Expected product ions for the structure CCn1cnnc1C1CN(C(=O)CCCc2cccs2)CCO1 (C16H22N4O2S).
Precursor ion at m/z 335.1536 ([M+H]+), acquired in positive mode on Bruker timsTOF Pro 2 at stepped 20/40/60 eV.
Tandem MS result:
strong (>30%): 183.125 [C8H15N4O+] 335.154 [C16H23N4O2S+]
medium (5-30%): 70.040 [C2H4N3+] 84.056 [C3H6N3+] 86.060 [C4H8NO+] 97.011 [C5H5S+] 98.071 [C4H8N3+] 110.071 [C5H8N3+] 112.087 [C5H10N3+] 125.042 [C7H9S+] 135.027 [C8H7S+] 153.037 [C8H9OS+]
CCS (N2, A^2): 172.3
